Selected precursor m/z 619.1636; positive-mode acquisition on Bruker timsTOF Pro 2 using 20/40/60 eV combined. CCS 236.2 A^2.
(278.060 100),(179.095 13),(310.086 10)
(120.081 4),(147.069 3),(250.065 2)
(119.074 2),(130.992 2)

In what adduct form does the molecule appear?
[2M+H]+
What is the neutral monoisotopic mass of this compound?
309.0783
Empirical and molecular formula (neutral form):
C13H15N3O4S
Which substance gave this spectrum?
methyl 2,3-dimethyl-5-(1H-pyrazole-4-sulfonamido)benzoate
Give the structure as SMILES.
COC(=O)c1cc(NS(=O)(=O)c2cn[nH]c2)cc(C)c1C
